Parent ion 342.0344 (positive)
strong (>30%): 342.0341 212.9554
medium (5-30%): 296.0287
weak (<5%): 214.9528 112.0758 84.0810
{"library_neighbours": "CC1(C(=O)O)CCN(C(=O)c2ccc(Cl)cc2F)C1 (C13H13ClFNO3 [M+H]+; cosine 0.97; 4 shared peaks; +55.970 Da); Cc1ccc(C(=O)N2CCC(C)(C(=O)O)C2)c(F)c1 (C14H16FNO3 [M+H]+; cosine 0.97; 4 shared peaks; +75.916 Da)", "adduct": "[M+H]+", "formula": "C14H16BrNO4", "rdbe": "7", "name": "1-(2-bromo-5-methoxybenzoyl)-3-methylpyrrolidine-3-carboxylic acid", "smiles": "COc1ccc(Br)c(C(=O)N2CCC(C)(C(=O)O)C2)c1", "instrument": "Bruker timsTOF Pro 2", "collision_energy": "20 eV", "ccs": "165.2"}
